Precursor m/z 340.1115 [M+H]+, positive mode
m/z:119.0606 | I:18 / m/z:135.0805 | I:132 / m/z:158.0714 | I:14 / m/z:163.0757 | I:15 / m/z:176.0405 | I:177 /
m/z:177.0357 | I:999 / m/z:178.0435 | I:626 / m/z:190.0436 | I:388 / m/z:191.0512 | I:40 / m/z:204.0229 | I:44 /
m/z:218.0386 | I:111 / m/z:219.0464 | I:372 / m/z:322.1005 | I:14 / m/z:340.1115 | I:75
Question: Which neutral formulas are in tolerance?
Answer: C18H17N3O2S (+0.2 ppm), C17H19ClFNO3 (+1.4 ppm), C10H21F3NO6P (-4.8 ppm); 38 CHNOPSFCl formulas within 5 ppm
Question: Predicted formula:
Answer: C18H17N3O2S
Question: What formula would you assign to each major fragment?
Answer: 190.0436 C9H8N3S+; 178.0435 C8H8N3S+; 135.0805 C9H11O+
Question: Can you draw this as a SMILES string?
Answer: Cc1ccc(OCC(=O)Nc2ncc(-c3ccccn3)s2)c(C)c1
Question: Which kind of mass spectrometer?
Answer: Orbitrap ID-X
Question: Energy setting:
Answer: NCE 30%
